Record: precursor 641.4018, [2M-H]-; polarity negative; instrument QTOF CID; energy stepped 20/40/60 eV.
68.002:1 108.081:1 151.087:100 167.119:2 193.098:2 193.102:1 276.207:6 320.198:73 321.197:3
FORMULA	C17H27N3O3
FRAGMENTS	320.198 C17H26N3O3-, 276.207 C16H26N3O-, 151.087 C8H11N2O-
RDBE	6
GROUPS	carboxylic acid; tertiary amine; piperidine
NAME	1-[(5-cyclohexyl-1,2,4-oxadiazol-3-yl)methyl]-2,6-dimethylpiperidine-4-carboxylic acid
SMILES	CC1CC(C(=O)O)CC(C)N1Cc1noc(C2CCCCC2)n1
